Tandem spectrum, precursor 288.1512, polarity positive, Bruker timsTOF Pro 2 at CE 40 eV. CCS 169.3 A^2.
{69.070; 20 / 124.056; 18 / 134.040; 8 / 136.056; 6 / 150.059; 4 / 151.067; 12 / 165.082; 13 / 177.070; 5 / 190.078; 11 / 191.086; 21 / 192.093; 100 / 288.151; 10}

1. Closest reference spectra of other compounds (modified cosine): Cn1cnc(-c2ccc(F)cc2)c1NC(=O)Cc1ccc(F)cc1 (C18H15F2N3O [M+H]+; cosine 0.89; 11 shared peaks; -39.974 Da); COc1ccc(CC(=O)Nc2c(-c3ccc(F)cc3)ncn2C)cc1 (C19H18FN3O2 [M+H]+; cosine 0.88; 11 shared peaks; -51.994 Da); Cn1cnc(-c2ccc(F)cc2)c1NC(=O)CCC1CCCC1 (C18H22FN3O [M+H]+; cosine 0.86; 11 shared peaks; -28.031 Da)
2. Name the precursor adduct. [M+H]+
3. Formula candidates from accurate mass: C16H18FN3O (+1.9 ppm), C15H23ClFNO (-4.5 ppm), C10H20F3N3O3 (-6.1 ppm), C13H22FN3OS (-9.9 ppm); 17 CHNOPSFCl formulas within 10 ppm
4. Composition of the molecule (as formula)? C16H18FN3O
5. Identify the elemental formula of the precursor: C16H19FN3O+
6. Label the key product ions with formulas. 192.093 C10H11FN3+; 190.078 C10H9FN3+; 69.070 C5H9+
7. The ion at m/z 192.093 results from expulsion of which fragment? C6H8O
8. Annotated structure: c1(F)ccc(-c2ncn(C)c2NC(=O)C2CCCC2)cc1
9. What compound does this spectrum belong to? N-[4-(4-fluorophenyl)-1-methyl-1H-imidazol-5-yl]cyclopentanecarboxamide
